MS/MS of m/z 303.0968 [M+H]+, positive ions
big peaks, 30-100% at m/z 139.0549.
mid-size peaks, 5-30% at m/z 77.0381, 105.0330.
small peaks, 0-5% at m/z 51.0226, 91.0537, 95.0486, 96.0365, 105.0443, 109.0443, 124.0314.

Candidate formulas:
C10H14F4N2O4 (+1.8 ppm), C16H15FN2OS (+2.0 ppm), C21H12F2 (-3.9 ppm), C8H19FN4O3S2 (+4.2 ppm); 21 CHNOPSFCl formulas within 5 ppm
From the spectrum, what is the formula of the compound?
C16H15FN2OS
Neutral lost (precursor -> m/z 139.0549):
C8H8N2S
Which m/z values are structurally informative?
109.0443 = fluorobenzyl; 91.0537 = benzyl/tropylium; 77.0381 = phenyl
Best-matching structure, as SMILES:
COc1ccc(CSc2nc3ccccc3n2C)cc1F
Name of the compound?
2-[(3-fluoro-4-methoxybenzyl)sulfanyl]-1-methyl-1H-benzimidazole
Instrument:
Orbitrap ID-X
Collision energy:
NCE 60
